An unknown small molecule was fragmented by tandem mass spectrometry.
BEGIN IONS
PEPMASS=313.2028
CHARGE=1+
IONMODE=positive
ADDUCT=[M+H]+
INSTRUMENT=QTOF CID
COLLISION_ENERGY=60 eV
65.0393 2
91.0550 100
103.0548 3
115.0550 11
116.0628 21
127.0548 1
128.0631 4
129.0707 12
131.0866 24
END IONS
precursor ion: C18H25N4O+
fragments: 131.0866 C10H11+; 116.0628 C9H8+; 91.0550 C7H7+
formula: C18H24N4O
rdbe: 9
groups: tertiary amine; benzene ring; piperazine
smiles: CC(=Cc1ccccc1)CN1CCN(C)C(c2nc(C)no2)C1
name: 1-methyl-2-(3-methyl-1,2,4-oxadiazol-5-yl)-4-(2-methyl-3-phenylprop-2-en-1-yl)piperazine
